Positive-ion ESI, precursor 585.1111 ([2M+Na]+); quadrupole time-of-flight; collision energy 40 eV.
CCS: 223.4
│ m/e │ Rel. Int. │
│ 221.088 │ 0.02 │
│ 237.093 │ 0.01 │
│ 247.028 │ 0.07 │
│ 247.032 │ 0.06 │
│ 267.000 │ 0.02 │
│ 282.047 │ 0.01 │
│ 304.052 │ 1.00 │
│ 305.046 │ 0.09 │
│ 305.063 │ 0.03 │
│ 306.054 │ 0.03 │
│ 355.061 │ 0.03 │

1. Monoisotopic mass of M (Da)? 281.0612
2. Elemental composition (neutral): C12H9F2N3O3
3. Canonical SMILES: O=C(O)CNC(=O)c1ccn(-c2c(F)cccc2F)n1
